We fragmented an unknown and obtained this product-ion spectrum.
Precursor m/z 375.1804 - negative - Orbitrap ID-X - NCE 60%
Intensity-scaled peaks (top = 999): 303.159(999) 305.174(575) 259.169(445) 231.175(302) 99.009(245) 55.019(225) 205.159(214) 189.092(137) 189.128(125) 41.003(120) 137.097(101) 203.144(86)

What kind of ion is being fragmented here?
[M-H]-
Any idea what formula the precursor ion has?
C21H27O6-
Molecular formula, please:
C21H28O6
Rings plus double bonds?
8
Enter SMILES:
CC12CCC3C(C)(C)C(O)CCC3(C)C1Cc1c(oc(C(=O)O)cc1=O)O2
